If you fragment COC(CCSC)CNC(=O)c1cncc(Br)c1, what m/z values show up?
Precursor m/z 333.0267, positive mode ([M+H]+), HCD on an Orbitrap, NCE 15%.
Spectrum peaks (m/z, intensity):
> 30 %	301.000
5–30 %	61.010 / 101.042 / 183.939 / 252.997 / 333.027
≤ 5 %	70.065 / 119.052
